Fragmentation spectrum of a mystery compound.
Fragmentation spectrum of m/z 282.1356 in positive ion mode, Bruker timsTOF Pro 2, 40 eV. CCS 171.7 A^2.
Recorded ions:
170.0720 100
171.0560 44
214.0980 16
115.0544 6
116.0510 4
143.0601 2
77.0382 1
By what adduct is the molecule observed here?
[M+H]+
Give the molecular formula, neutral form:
C15H15N5O
Enter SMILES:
O=C(NCCn1ccnc1)c1cc(-c2ccccc2)[nH]n1
